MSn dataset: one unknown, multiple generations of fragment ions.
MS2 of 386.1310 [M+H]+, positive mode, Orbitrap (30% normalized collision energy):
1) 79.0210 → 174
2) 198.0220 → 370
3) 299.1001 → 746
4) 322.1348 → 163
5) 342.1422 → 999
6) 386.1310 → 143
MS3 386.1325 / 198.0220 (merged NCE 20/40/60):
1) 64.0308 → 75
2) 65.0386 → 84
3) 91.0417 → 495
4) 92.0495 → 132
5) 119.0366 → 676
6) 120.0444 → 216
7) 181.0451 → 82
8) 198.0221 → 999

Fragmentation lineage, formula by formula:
C20H18F2N3O3+, minus C9H15FNO2 gives C11H3FN2O+
{"formula": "C20H17F2N3O3", "class": "Phenylquinolines", "smiles": "O=C(O)c1cn(-c2ccc(F)cc2)c2cc(N3CCNCC3)c(F)cc2c1=O", "name": "Sarafloxacin"}
